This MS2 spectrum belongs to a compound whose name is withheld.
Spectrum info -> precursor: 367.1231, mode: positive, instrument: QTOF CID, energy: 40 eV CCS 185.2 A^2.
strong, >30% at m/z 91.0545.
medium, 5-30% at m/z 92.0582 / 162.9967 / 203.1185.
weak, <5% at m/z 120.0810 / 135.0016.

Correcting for [M+H]+, the parent compound comes out at 367.1231 - 1.0073 = 366.1158 Da.
Of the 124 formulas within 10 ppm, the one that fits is C19H18N4O2S (+2.1 ppm, RDBE 13).
Which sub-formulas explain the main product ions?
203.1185 C12H15N2O+, loss of C7H4N2OS
162.9967 C7H3N2OS+, loss of C12H16N2O
135.0016 C6H3N2S+, loss of C13H16N2O2
120.0810 C8H10N+, loss of C11H9N3O2S
91.0545 C7H7+, loss of C12H12N4O2S; benzyl/tropylium
So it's c12ncccc1nc(C(=O)N(C)C1CCN(Cc3ccccc3)C1=O)s2, which fits C19H18N4O2S.
